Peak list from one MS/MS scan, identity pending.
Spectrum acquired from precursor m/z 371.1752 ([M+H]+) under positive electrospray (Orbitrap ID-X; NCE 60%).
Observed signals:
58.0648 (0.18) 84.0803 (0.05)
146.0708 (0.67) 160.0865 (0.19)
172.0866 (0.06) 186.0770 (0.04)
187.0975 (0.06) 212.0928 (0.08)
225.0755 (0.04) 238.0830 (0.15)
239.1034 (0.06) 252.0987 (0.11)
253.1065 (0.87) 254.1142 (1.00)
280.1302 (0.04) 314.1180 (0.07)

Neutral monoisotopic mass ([M+H]+): 371.1752 - 1.0073 = 370.1679 Da
Of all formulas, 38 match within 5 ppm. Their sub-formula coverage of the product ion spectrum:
C17H22N8S -2.4 ppm, 100%
C19H22F4N2O +3.0 ppm, 75%
C19H25F3N2S -3.1 ppm, 70%
C17H19FN8O +3.6 ppm, 98%
Tie-break: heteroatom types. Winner C17H22N8S (-2.4 ppm, RDBE 11); runner-up C17H19FN8O needs more element kinds.
Fragment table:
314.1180 C14H16N7S+, loss of C3H7N
254.1142 C12H12N7+, loss of C5H11NS
252.0987 C12H10N7+, loss of C5H13NS
238.0830 C11H8N7+, loss of C6H15NS
160.0865 C9H10N3+, loss of C8H13N5S
146.0708 C8H8N3+, loss of C9H15N5S
58.0648 C3H8N+, loss of C14H15N7S
All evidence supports C17H22N8S with the connectivity CCSc1nc2ncc(-c3ccnc(N4CCN(C)CC4)n3)c(C)n2n1.
